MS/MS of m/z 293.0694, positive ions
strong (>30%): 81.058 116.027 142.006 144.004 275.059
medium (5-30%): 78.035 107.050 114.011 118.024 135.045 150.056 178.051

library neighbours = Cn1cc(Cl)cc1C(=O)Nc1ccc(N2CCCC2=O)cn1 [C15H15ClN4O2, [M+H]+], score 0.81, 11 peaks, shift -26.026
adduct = [M+H]+
formula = C14H13ClN2O3
fragments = 275.059 C14H12ClN2O2+, 142.006 C6H5ClNO+, 116.027 C5H7ClN+
rdbe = 9
smiles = O=C(Nc1cc(C(=O)O)ccc1C)c1cc(Cl)cn1C
instrument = Bruker timsTOF Pro 2
collision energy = 20/40/60 eV combined
ccs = 169.2
